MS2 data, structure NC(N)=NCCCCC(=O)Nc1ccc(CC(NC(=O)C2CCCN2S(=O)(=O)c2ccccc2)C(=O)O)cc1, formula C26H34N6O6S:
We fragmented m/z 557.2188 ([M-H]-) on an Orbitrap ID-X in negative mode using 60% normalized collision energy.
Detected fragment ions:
large (above 30% of base peak) | 182.0278 [C8H8NO2S-],141.0013 [C6H5O2S-]
medium (5-30%) | 205.1341 [C12H17N2O-],162.0558 [C9H8NO2-],156.0122 [C6H6NO2S-],118.0659 [C8H8N-],106.0659 [C7H8N-],98.0608 [C5H8NO-],93.0342,64.9698 [HO2S-],63.9620 [O2S-]
small (below 5%) | 92.0502 [C6H6N-]
